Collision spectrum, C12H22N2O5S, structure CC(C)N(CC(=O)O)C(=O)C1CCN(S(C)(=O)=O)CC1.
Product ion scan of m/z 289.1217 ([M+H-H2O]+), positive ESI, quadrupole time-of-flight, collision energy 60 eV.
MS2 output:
82.064,17 = C5H8N+ / 83.073,5 = C5H9N+ / 84.081,100 = C5H10N+ / 94.065,5 = C6H8N+ / 108.010,16 = C2H6NO2S+ / 116.048,6 / 133.096,5
Collision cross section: 158.9
